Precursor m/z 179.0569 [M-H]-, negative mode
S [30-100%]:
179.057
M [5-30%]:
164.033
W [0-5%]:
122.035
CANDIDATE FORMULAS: C7H16OS2 (-0.4 ppm), C7H8N4O2 (-3.0 ppm), C6H12O6 (+4.4 ppm)
FORMULA: C7H8N4O2
NP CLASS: Alkaloids / Pseudoalkaloids / Purine alkaloids
GROUPS: imidazole, pyrimidine
NAME: theophylline
SMILES: Cn1c(=O)c2[nH]cnc2n(C)c1=O
REPORTED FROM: Paullinia cupana, Ilex paraguariensis, among others
INSTRUMENT: Orbitrap ID-X
COLLISION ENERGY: NCE 20%
